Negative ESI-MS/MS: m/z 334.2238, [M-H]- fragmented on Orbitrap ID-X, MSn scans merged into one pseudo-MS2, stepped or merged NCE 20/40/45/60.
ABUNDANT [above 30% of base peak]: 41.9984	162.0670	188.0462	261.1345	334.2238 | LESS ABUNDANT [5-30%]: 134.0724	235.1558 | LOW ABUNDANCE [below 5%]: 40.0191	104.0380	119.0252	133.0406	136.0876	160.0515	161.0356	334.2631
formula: C17H29N5O2
precursor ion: C17H28N5O2-
groups: urea, pyridine
smiles: CCN(CC)C(=O)Nc1cc(NC(=O)N(CC)CC)c(C)nc1C
